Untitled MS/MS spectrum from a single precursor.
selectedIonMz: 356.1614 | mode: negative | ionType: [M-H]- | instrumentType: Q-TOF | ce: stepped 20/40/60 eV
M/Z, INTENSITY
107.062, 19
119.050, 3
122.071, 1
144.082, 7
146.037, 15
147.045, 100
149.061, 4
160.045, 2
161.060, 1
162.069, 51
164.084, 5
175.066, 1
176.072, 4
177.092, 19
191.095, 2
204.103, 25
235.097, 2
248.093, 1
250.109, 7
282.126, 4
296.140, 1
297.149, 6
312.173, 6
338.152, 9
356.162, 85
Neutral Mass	357.1689
Precursor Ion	C19H22N3O4-
Fragments	204.103 C12H14NO2-, 162.069 C8H8N3O-, 147.045 C9H7O2-
Formula	C19H23N3O4
Rdbe	10
Groups	carboxylic acid, methoxy, tertiary amine, benzene ring
Smiles	C1(CC(=O)O)c2cc(OC)c(OC)cc2CCN1Cc1nccnc1C
Name	2-{6,7-dimethoxy-2-[(3-methylpyrazin-2-yl)methyl]-1,2,3,4-tetrahydroisoquinolin-1-yl}acetic acid
